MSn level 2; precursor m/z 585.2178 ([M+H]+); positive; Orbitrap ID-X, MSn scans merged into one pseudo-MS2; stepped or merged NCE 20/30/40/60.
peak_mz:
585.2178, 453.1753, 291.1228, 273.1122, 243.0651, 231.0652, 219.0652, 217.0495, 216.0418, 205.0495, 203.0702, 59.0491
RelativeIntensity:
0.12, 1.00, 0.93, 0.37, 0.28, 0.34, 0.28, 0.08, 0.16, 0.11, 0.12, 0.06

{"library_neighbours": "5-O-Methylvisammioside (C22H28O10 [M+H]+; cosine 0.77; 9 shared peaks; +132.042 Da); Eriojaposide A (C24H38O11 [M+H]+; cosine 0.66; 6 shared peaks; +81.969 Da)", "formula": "C27H36O14", "precursor_ion": "C27H37O14+", "class": "Organoheterocyclic compounds / Benzopyrans", "smiles": "COc1c2c(cc3oc(C)cc(=O)c13)OC(C(C)(C)OC1OC(COC3OCC(O)(CO)C3O)C(O)C(O)C1O)C2"}
